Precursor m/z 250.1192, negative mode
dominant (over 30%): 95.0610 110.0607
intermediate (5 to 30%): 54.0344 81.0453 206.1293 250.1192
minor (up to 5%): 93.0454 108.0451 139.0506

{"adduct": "[M-H]-", "candidate_formulas": "C10H19F2N3S (-1.2 ppm), C7H18ClN7O (+1.4 ppm), C12H17N3O3 (-2.1 ppm); 4 CHNOPSFCl formulas within 5 ppm", "formula": "C12H17N3O3", "precursor_ion": "C12H16N3O3-", "smiles": "Cc1cc(C(=O)N2CCCCC2C(=O)O)n(C)n1", "instrument": "Orbitrap ID-X", "collision_energy": "NCE 30"}
